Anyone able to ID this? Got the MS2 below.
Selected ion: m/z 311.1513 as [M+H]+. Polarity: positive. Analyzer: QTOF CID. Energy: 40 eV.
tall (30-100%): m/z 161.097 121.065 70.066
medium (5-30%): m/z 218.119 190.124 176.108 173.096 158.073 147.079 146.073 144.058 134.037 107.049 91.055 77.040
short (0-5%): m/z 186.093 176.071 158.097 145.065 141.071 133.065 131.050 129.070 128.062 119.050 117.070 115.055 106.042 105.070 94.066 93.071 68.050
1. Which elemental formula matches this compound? C17H18N4O2
2. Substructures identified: amide, methoxy, nitrile, benzene ring, pyrrolidine, imidazole
3. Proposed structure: COc1cccc(C2CCCN2C(=O)Cn2ccnc2C#N)c1
